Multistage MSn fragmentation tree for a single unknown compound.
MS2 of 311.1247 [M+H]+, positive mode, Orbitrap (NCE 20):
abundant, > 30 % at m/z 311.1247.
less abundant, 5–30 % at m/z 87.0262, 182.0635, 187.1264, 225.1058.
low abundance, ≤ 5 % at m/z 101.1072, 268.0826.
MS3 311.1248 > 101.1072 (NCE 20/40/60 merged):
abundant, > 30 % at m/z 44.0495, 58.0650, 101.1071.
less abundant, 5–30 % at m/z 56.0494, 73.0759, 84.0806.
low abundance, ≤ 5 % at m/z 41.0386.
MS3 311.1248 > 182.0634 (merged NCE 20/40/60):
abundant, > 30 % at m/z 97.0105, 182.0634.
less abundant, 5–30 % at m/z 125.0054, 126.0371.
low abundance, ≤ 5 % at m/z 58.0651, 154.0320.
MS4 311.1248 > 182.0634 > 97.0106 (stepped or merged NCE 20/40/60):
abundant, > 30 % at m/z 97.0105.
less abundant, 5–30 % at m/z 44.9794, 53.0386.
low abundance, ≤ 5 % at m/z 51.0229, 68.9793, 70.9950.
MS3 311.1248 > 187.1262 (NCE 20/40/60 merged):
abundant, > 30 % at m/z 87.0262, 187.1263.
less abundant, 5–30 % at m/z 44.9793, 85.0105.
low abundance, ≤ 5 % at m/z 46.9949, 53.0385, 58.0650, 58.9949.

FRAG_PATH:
C15H23N2OS2+ -(C10H10OS2)-> C5H13N2+
C15H23N2OS2+ -(C6H11NS)-> C9H12NOS+ -(C4H7NO)-> C5H5S+
C15H23N2OS2+ -(C6H4OS)-> C9H19N2S+
Q: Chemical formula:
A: C15H22N2OS2
Q: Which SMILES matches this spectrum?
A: O=C(Cc1ccsc1)N1CCCN(C2CCSC2)CC1
